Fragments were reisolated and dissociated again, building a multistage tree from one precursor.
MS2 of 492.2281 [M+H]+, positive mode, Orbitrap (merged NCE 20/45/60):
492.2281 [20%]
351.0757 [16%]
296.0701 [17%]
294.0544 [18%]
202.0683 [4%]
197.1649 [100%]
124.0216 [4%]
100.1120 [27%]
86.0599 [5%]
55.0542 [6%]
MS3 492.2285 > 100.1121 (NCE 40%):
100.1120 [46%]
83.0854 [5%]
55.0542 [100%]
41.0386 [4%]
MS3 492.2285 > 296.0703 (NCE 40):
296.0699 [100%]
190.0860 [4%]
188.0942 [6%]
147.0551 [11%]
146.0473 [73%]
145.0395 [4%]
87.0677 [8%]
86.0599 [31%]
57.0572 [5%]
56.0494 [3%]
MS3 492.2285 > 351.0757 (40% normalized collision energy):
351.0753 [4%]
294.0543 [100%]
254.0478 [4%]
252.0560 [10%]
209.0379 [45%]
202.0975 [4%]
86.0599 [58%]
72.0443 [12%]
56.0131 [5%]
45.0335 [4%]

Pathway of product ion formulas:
C23H34N5O5S+ -(C17H20N4O5S)-> C6H14N+
C23H34N5O5S+ -(C9H19N)-> C14H15N4O5S+
Q: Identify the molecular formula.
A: C23H33N5O5S
Q: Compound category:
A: Benzenoids > Benzene and substituted derivatives > Benzenesulfonamides
Q: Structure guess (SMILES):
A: CC(CCNC(=O)c1nnc(-c2ccc(S(=O)(=O)N3CCOCC3)cc2)o1)N1CCCCCC1
Q: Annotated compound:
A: N-[3-(AZEPAN-1-YL)BUTYL]-5-[4-(MORPHOLINE-4-SULFONYL)PHENYL]-1,3,4-OXADIAZOLE-2-CARBOXAMIDE
